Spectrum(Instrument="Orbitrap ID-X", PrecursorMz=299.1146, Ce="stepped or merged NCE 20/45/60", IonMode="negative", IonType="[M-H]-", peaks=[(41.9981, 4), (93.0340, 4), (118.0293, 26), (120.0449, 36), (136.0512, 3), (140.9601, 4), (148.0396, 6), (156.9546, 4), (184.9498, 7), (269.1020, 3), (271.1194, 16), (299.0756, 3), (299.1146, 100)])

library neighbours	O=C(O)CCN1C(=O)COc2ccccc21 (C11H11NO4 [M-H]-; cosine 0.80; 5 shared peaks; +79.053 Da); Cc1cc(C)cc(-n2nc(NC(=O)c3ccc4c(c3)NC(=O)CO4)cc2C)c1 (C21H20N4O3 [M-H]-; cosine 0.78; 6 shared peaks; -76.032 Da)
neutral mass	300.1222
candidate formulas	C15H16N4O3 (-1.2 ppm), C10H25ClN4S2 (+3.2 ppm), C12H25FO3S2 (-3.5 ppm); 19 CHNOPSFCl formulas within 5 ppm
formula	C15H16N4O3
fragments	271.1194 C14H15N4O2-; 120.0449 C7H6NO-; 118.0293 C7H4NO-
neutral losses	CO (carbon monoxide) to 271.1194
diagnostic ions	41.9981 = cyanate
smiles	CC(C)n1cc(NC(=O)c2ccc3c(c2)NC(=O)CO3)cn1
